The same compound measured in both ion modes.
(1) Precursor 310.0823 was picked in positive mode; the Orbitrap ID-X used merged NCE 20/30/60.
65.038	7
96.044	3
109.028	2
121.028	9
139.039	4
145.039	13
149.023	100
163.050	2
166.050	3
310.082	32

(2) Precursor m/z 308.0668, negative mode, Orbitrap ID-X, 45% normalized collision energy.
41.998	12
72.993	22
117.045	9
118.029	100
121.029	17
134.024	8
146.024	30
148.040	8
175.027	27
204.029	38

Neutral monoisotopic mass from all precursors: 309.0750 from 310.0823 as [M+H]+, 309.0741 from 308.0668 as [M-H]-.
Formula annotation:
C16H11N3O4
Can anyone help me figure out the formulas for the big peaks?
from the [M-H]- precursor, 146.024 C8H4NO2-; 121.029 C7H5O2-; 118.029 C7H4NO-; 117.045 C7H5N2-; 41.998 CNO-
Connectivity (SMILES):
O=C(Nc1cc(-c2ccccn2)no1)c1ccc2c(c1)OCO2
State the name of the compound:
N-[3-(PYRIDIN-2-YL)-1,2-OXAZOL-5-YL]-2H-1,3-BENZODIOXOLE-5-CARBOXAMIDE
